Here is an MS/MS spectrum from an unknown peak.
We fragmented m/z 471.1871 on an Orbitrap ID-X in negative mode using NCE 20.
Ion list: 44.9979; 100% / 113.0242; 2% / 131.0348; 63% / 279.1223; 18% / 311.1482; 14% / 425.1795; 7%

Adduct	[M+HCOO]-
Neutral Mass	426.1890
Fragments	279.1223 C15H19O5-; 131.0348 C5H7O4-; 44.9979 CHO2-
Formula	C21H30O9
Smiles	C=C(C(=O)OC1CC2(C)C(O)CCC(C=O)C2C(O)C1C(=C)C(=O)OC)C(O)CO
